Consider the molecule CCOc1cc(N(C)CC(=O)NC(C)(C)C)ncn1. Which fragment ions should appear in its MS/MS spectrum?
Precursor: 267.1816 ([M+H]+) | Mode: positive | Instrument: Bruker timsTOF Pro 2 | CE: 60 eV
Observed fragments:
mz:
68.0146,79.0301,82.0299,84.0566,95.0249,97.0400,110.0723,111.0565,123.0563,124.0515,138.0671
I(rel):
0.09,0.07,0.14,0.05,0.77,0.05,0.05,0.10,0.05,1.00,0.70
annotation:
C3H2NO+,C4H3N2+,C4H4NO+,-,C4H3N2O+,C4H5N2O+,C5H8N3+,C5H7N2O+,C6H7N2O+,C5H6N3O+,C6H8N3O+
CCS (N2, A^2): 168.5
